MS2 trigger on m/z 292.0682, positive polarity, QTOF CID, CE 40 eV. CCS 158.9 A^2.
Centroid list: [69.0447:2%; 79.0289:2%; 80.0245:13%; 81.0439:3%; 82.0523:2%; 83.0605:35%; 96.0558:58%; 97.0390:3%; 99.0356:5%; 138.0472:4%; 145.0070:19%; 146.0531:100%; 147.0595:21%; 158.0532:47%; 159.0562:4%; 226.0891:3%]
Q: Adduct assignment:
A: [M+H]+
Q: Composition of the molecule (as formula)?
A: C9H11F2N5O2S
Q: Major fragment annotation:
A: 146.0531 C5H6F2N3+, 96.0558 C4H6N3+, 83.0605 C4H7N2+
Q: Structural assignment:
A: Cn1cc(S(=O)(=O)Nc2ccn(CC(F)F)n2)cn1
